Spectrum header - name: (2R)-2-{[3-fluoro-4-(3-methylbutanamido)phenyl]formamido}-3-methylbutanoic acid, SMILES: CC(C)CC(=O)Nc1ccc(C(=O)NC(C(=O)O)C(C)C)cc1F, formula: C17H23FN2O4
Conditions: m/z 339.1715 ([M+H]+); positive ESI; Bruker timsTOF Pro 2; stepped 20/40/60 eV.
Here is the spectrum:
strong (>30%): 138.0361 222.0938
medium (5-30%): 110.0408
weak (<5%): 90.0344
